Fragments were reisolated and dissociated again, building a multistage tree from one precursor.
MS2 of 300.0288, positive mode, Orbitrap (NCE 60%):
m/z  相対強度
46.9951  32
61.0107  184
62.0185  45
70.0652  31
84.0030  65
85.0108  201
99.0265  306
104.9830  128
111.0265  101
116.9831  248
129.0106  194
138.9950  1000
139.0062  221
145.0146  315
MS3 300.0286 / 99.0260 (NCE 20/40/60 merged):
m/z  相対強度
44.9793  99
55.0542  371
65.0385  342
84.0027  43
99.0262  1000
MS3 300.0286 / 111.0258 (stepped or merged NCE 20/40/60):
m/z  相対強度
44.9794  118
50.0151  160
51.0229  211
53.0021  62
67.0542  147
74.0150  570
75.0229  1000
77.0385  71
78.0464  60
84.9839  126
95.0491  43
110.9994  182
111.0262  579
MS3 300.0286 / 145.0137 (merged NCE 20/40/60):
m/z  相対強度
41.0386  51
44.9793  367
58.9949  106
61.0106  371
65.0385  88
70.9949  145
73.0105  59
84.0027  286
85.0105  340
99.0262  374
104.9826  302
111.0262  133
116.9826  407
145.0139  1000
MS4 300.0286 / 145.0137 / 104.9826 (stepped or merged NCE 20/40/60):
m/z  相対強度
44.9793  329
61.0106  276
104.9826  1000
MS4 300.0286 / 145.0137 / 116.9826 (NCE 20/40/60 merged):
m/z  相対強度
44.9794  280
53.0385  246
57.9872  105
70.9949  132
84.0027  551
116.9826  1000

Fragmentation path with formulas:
C13H15ClNOS2+, minus C8H8ClNOS gives C5H7S+
C13H15ClNOS2+, minus C7H8ClNOS gives C6H7S+
C13H15ClNOS2+, minus C7H6ClNO gives C6H9S2+, minus C3H4 gives C3H5S2+
C13H15ClNOS2+, minus C7H6ClNO gives C6H9S2+, minus C2H4 gives C4H5S2+
Question: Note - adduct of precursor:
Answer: [M+H-H2O]+
Question: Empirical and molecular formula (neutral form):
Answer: C13H16ClNO2S2
Question: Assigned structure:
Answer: O=C(NCC1(O)CSCCSC1)c1cccc(Cl)c1
